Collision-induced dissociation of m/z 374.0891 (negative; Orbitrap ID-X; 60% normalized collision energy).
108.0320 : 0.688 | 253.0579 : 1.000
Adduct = [M+Cl]-
Formula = C16H16F3N3O2
Precursor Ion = C16H16ClF3N3O2-
Groups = amide; primary amine; benzene ring; pyridine; trifluoromethyl
Smiles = CC(N)CC(=O)Nc1ccc(Oc2ccc(C(F)(F)F)cc2)nc1
